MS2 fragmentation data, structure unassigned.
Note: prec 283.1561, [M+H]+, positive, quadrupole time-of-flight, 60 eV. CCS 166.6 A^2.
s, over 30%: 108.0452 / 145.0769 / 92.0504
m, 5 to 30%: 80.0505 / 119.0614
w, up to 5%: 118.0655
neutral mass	282.1481
precursor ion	C16H19N4O+
fragments	145.0769 C9H9N2+; 119.0614 C7H7N2+; 108.0452 C6H6NO+; 92.0504 C6H6N+; 80.0505 C5H6N+
formula	C16H18N4O
rdbe	10
groups	amide; benzene ring; imidazole
smiles	c1cc(C(=O)N(C)CCc2nc3ccccc3[nH]2)n(C)c1
